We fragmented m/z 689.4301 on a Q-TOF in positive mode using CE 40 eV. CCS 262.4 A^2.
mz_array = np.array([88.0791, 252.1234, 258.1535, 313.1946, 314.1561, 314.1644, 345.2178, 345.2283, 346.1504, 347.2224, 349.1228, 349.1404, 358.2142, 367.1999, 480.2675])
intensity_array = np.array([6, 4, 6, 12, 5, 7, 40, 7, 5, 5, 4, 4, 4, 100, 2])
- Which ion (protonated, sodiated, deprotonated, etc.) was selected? [2M+H]+
- Elemental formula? C20H28N2O3
- Annotation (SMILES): COCCN1CC(C(=O)N2CCC(Cc3ccccc3)CC2)CC1=O
